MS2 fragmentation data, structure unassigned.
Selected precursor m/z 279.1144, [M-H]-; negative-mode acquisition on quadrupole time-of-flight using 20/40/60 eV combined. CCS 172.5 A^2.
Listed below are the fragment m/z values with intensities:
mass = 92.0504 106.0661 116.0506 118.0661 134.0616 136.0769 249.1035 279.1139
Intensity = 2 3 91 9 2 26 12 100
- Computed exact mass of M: 280.1212
- From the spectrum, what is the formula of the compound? C17H16N2O2
- How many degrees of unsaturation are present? 11
- What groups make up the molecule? amide, alcohol, benzene ring, indole
- Resolved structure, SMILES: O=C(Nc1ccc(CCO)cc1)c1c[nH]c2ccccc12
